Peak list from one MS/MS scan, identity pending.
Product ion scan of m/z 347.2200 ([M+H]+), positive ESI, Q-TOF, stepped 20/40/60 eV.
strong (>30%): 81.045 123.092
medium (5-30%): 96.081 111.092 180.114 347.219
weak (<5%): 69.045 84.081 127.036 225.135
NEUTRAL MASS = 346.2117
PRECURSOR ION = C17H27N6O2+
FRAGMENTS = 123.092 C7H11N2+; 96.081 C6H10N+; 81.045 C4H5N2+
FORMULA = C17H26N6O2
RDBE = 8
GROUPS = lactam; secondary amine; imidazole
SMILES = Cc1noc(CN2CCCCC(NCc3cncn3C(C)C)C2=O)n1
